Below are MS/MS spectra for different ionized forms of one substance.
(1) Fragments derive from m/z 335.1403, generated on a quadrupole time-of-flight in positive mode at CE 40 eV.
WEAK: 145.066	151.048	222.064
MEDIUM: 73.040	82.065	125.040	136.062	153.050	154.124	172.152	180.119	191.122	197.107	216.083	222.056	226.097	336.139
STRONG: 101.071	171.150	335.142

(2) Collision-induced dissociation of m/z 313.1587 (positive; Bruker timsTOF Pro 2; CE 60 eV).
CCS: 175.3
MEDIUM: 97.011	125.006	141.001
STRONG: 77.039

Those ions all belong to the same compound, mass 312.1511 from 335.1403 as [M+Na]+; 312.1514 from 313.1587 as [M+H]+.
Which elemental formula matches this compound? C15H24N2O3S. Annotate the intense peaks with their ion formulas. from the [M+Na]+ precursor, 171.150 C9H19N2O+; 154.124 C9H16NO+; 136.062 C5H9N2NaO+; 101.071 C4H9N2O+; 73.040 C2H5N2O+. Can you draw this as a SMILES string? CC(C)C(C)NC(=O)NCCCS(=O)(=O)c1ccccc1.
